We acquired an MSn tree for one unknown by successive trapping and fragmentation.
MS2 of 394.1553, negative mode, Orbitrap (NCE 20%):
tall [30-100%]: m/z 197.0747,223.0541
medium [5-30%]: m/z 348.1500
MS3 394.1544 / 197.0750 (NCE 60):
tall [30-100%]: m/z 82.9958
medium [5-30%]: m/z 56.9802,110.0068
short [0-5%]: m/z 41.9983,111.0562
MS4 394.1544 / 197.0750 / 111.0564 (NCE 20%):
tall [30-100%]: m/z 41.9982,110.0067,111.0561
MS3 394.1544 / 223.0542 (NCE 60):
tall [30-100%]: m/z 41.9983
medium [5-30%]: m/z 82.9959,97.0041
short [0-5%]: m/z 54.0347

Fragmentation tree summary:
C17H24N5O4S-, minus C8H11N3O3 gives C9H13N2OS-, minus C4H6S gives C5H7N2O-
C17H24N5O4S-, minus C7H13N3O2 gives C10H11N2O2S-
adduct: [M+HCOO]-
formula: C16H23N5O2S
smiles: CCCn1nccc1NC(=O)NC(CC)C(=O)NCc1cccs1
